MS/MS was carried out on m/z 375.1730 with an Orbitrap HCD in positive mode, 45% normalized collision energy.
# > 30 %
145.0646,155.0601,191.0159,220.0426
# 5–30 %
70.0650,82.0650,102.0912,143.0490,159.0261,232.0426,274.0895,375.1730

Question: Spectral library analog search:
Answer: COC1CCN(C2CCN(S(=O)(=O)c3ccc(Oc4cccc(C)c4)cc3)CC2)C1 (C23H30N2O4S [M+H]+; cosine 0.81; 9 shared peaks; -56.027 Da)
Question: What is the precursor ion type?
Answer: [M+H]+
Question: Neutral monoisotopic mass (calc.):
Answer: 374.1664
Question: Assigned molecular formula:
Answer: C20H26N2O3S
Question: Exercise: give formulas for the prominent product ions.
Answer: 220.0426 C11H10NO2S+; 191.0159 C10H7O2S+; 82.0650 C5H8N+
Question: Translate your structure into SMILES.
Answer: COC1CCN(C2CCN(S(=O)(=O)c3cccc4ccccc34)CC2)C1
